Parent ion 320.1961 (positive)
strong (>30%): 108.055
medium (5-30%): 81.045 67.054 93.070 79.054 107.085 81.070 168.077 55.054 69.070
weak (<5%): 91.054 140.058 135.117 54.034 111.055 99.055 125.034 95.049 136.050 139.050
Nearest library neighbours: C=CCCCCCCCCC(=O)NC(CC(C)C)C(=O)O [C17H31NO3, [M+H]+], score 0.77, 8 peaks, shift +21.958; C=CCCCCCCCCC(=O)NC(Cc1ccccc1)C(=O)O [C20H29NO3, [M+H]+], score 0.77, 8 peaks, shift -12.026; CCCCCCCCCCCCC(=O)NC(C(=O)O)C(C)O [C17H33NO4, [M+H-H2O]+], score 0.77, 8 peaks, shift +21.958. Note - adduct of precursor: [M+H]+. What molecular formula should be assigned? C17H25N3O3. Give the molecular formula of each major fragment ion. 168.077 C7H10N3O2+, 108.055 C5H6N3+, 107.085 C8H11+, 93.070 C7H9+, 81.070 C6H9+, 81.045 C4H5N2+, 79.054 C6H7+, 67.054 C5H7+. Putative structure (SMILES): COC(=O)C1c2cn[nH]c2CN1C(=O)CCC1CCCCCC1. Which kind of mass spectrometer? Orbitrap ID-X. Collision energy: NCE 60.
